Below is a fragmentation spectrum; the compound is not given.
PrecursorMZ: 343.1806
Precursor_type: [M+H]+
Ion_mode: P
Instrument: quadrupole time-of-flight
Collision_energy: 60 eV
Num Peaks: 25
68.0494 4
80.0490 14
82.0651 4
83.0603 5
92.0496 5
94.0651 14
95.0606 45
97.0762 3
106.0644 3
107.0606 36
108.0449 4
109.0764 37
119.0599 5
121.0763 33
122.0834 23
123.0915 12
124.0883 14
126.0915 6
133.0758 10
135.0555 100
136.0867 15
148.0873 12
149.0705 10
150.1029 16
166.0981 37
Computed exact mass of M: 342.1726
Proposed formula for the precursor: C15H27N4O3S+
Which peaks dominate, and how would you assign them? 166.0981 C8H12N3O+, 135.0555 C7H7N2O+, 109.0764 C6H9N2+, 107.0606 C6H7N2+, 95.0606 C5H7N2+
Calculated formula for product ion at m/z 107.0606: C6H7N2+
The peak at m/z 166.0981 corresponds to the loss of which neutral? C7H15NO2S
Molecular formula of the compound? C15H26N4O3S
How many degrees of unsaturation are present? 5
Can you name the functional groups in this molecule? amide, sulfonamide, pyrrolidine, pyrazole
Canonical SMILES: CNC(=O)C1CN(S(=O)(=O)CC(C)(C)C)CC1c1cnn(C)c1
Q: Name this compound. (3R,4S)-1-(2,2-dimethylpropanesulfonyl)-N-methyl-4-(1-methyl-1H-pyrazol-4-yl)pyrrolidine-3-carboxamide
